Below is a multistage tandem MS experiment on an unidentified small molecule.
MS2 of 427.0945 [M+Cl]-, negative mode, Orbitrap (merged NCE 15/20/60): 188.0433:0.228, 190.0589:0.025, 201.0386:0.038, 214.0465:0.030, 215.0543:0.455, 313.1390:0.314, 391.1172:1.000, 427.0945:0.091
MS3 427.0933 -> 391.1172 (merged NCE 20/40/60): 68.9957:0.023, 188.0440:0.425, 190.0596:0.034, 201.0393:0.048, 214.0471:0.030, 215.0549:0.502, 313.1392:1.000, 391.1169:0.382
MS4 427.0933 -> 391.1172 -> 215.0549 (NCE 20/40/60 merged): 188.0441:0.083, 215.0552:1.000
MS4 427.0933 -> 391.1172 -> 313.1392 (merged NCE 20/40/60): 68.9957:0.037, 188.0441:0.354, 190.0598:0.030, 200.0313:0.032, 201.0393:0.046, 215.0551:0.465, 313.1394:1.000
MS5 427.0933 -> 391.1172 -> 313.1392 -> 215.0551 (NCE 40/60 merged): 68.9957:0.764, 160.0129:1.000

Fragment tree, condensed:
C14H19ClF3N6O2S- -(ClH)-> C14H18F3N6O2S- -(C6H12N2O2S)-> C8H6F3N4-
C14H19ClF3N6O2S- -(ClH)-> C14H18F3N6O2S- -(CH2O2S)-> C13H16F3N6- -(C5H10N2)-> C8H6F3N4-
What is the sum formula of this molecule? C14H19F3N6O2S. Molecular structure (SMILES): Cc1c(NCC2CCCN2S(C)(=O)=O)nn2c(C(F)(F)F)nnc2c1C.
